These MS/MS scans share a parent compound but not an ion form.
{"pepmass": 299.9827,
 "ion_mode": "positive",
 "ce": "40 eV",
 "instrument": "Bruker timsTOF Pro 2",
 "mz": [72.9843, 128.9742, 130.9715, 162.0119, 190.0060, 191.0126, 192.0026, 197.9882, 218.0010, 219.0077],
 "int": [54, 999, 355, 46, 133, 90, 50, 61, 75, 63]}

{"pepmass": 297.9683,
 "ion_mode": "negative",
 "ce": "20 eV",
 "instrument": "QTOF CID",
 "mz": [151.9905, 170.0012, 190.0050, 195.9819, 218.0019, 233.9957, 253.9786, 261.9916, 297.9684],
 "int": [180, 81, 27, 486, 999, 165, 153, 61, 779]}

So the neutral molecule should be 298.9754 from 299.9827 as [M+H]+, 298.9756 from 297.9683 as [M-H]-.
What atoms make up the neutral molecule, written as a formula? C12H7Cl2NO4
Fragmentation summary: from the [M+H]+ precursor, 219.0077 C11H6ClNO2+, 218.0010 C11H5ClNO2+, 190.0060 C10H5ClNO+, 128.9742 C5H2ClO2+, 72.9843 C3H2Cl+
Identified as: 3-chloro-5-(5-chlorofuran-2-amido)benzoic acid
What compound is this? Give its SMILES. O=C(O)c1cc(Cl)cc(NC(=O)c2ccc(Cl)o2)c1
